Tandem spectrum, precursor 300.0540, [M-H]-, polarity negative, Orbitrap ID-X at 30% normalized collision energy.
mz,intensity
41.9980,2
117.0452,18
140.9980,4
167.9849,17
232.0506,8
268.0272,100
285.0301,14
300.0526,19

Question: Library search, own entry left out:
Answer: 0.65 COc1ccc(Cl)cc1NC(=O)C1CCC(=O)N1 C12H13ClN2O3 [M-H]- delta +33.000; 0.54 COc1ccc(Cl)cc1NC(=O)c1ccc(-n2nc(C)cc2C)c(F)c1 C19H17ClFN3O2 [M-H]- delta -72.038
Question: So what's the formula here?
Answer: C15H12ClN3O2
Question: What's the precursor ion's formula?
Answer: C15H11ClN3O2-
Question: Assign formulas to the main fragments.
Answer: 268.0272 C14H7ClN3O-; 167.9849 C7H3ClNO2-; 117.0452 C7H5N2-
Question: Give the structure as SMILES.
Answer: COc1ccc(Cl)cc1NC(=O)c1n[nH]c2ccccc12
